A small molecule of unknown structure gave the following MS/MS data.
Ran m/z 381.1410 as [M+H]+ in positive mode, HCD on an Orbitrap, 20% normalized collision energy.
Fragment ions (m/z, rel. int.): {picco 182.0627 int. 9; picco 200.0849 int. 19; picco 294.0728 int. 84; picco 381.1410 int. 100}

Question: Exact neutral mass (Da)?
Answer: 380.1341
Question: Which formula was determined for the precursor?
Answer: C17H25N4O2S2+
Question: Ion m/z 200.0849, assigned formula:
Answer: C8H14N3OS+
Question: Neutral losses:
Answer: C4H9NO (morpholine) to 294.0728
Question: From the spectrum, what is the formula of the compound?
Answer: C17H24N4O2S2
Question: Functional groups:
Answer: amide; tertiary amine; morpholine; thiazole
Question: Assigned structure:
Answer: CC(C)(C)c1nc(CC(=O)Nc2nc(CN3CCOCC3)cs2)cs1
